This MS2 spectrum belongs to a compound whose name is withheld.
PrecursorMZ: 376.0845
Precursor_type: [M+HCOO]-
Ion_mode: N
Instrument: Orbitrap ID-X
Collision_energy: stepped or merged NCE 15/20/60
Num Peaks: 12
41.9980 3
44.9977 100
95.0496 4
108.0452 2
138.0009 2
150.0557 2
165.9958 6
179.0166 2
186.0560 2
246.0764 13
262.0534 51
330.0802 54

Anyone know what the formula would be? C17H17NO4S. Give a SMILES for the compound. Cc1cc(C(=O)NCC(O)(c2ccsc2)c2ccco2)c(C)o1.
